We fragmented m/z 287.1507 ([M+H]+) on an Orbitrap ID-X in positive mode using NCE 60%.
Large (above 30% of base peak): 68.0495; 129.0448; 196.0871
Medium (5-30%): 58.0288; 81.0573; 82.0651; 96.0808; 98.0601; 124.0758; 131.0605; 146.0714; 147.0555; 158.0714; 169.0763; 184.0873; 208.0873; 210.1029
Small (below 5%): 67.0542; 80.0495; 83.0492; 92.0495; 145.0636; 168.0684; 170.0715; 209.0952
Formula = C15H18N4O2
Smiles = C1C(CC(=O)NC)C(O)CN1c1ncc2ccccc2n1
